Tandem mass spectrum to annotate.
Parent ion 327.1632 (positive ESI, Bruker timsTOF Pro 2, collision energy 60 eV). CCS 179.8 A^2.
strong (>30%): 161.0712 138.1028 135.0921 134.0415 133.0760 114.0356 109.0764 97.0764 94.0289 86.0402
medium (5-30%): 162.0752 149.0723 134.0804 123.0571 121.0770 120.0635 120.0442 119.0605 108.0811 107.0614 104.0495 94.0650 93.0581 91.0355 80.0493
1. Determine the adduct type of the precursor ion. [M+H]+
2. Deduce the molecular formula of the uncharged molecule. C15H20F2N4O2
3. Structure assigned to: (4S,5S)-4-(3,3-difluoropyrrolidine-1-carbonyl)-5-(1,5-dimethyl-1H-pyrazol-4-yl)-1-methylpyrrolidin-2-one
4. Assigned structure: Cc1c(C2C(C(=O)N3CCC(F)(F)C3)CC(=O)N2C)cnn1C
